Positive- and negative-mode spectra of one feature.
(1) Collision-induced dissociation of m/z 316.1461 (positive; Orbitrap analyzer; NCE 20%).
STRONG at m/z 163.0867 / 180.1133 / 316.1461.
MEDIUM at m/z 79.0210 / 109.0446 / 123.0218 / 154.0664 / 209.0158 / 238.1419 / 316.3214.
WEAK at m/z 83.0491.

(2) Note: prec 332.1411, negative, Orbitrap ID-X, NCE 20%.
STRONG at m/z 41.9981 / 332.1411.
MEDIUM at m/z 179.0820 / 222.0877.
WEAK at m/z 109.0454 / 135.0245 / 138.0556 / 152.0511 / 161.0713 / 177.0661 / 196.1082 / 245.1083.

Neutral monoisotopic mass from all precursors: 333.1494 from 316.1461 as [M+H-H2O]+; 333.1484 from 332.1411 as [M-H]-.
Q: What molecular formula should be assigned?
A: C17H20FN3O3
Q: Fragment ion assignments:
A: from the [M-H]- precursor, 222.0877 C10H12N3O3-; 179.0820 C9H11N2O2-; 109.0454 C7H6F-; 41.9981 CNO-
Q: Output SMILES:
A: Fc1ccc(CC(=O)NCC2CC(c3nc(C)no3)CC2O)cc1
